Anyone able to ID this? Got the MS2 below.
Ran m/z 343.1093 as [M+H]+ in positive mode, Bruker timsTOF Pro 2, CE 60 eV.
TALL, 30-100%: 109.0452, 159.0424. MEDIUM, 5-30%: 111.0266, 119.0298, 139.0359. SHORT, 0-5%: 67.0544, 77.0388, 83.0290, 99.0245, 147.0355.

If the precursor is [M+H]+, then M = 343.1093 - 1.0073 = 342.1020 Da.
Mass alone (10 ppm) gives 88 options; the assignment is C16H17F3N2OS, error +1.9 ppm, RDBE 8.
Here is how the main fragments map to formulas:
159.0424 C8H6F3+, loss of C8H12N2OS
139.0359 C8H5F2+, loss of C8H13FN2OS
111.0266 C6H7S+, loss of C10H11F3N2O
109.0452 C7H6F+, loss of C9H12F2N2OS
77.0388 C6H5+, loss of C10H13F3N2OS; phenyl
Explained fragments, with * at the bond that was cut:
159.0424 *Cc1ccc(C(F)(F)F)cc1
111.0266 *CCc1cccs1
77.0388 *c1ccc(*)cc1
Taken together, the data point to 1-methyl-3-[2-(thiophen-2-yl)ethyl]-1-{[4-(trifluoromethyl)phenyl]methyl}urea (C16H17F3N2OS; CN(Cc1ccc(C(F)(F)F)cc1)C(=O)NCCc1cccs1).
